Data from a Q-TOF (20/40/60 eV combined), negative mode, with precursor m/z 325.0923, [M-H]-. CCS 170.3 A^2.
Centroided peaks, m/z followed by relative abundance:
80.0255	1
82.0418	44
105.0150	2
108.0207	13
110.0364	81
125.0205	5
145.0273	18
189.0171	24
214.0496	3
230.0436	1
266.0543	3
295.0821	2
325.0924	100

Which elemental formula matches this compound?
C14H13F3N4O2
Structure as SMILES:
O=C(c1ccc(C(F)F)c(F)c1)N1CCOCC1c1nc[nH]n1
